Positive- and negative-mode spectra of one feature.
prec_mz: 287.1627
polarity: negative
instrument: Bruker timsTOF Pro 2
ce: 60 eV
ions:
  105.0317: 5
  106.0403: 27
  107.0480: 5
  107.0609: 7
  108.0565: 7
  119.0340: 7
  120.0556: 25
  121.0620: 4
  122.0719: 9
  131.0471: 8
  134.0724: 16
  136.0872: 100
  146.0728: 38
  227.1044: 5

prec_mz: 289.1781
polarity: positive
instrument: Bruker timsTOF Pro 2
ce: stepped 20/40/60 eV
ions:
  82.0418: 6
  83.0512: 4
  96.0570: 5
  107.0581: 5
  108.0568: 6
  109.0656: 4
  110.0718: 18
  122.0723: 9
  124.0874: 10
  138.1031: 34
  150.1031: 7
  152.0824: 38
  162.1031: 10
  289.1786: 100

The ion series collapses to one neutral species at 288.1700 from 287.1627 as [M-H]-; 288.1708 from 289.1781 as [M+H]+.
Formula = C14H20N6O
Fragments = from the [M-H]- precursor, 136.0872 C7H10N3-; 134.0724 C7H8N3-; 122.0719 C6H8N3-; 120.0556 C6H6N3-; 106.0403 C5H4N3-
Smiles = Cc1cc(C)nc(N(C)CC2OCCC2c2ncn[nH]2)n1
Name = N,4,6-trimethyl-N-{[(2S,3S)-3-(1H-1,2,4-triazol-5-yl)oxolan-2-yl]methyl}pyrimidin-2-amine
